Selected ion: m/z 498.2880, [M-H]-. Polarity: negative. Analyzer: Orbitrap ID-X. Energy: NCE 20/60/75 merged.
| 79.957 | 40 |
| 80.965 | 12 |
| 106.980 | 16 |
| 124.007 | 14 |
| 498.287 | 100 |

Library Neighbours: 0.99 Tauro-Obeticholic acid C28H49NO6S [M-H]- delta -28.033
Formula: C26H45NO6S
Diagnostic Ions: 124.007 = taurine; 79.957 = SO3 radical anion
Class: Lipids and lipid-like molecules > Steroids and steroid derivatives > Bile acids, alcohols and derivatives
Np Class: Terpenoids > Steroids > Cholane steroids
Groups: amide; alcohol; sulfonic acid; steroid-type tetracycle
Smiles: C1C(O)CCC2(C)C1CC(O)C1C2CCC2(C)C(C(C)CCC(=O)NCCS(=O)(=O)O)CCC12
